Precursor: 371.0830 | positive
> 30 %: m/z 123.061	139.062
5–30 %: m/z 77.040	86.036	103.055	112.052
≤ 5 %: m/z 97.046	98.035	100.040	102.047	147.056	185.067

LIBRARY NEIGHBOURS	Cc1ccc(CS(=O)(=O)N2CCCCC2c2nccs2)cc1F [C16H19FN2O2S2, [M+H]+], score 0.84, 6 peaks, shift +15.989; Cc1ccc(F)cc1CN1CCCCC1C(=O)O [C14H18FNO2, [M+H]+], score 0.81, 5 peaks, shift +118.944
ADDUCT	[M+H]+
CANDIDATE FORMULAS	C17H14F4N2OS (-1.5 ppm), C14H15FN4O5S (+2.7 ppm), C17H12ClFN6O (+3.3 ppm), C14H24ClO5PS (-3.6 ppm), C13H16FN6O2PS (-5.4 ppm); 167 CHNOPSFCl formulas within 10 ppm
FORMULA	C14H15FN4O5S
FRAGMENTS	123.061 C8H8F+; 103.055 C8H7+; 98.035 C3H4N3O+; 97.046 C6H6F+; 86.036 C2H4N3O+
SMILES	Cc1ccc(CS(=O)(=O)N2Cc3n[nH]c(=O)n3CC2C(=O)O)cc1F
INSTRUMENT	Bruker timsTOF Pro 2
COLLISION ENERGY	60 eV
CCS	179.9
